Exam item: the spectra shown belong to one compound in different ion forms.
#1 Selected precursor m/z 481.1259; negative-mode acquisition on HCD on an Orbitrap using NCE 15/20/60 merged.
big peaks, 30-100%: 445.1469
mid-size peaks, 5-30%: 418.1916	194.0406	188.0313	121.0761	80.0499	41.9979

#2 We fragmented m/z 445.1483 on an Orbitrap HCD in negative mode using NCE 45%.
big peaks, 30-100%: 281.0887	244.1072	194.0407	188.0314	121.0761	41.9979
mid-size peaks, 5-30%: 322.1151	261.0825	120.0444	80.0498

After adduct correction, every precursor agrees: 446.1565 from 481.1259 as [M+Cl]-; 446.1556 from 445.1483 as [M-H]-.
Identify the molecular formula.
C22H21F3N4O3
Q: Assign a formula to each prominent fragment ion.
from the [M-H]- precursor, 121.0761 C7H9N2-; 120.0444 C7H6NO-; 80.0498 C5H6N-; 41.9979 CNO-
Suggested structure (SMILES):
O=C(NCc1ccco1)c1cc(C2CCN(C(=O)c3cccc(C(F)(F)F)c3)CC2)[nH]n1
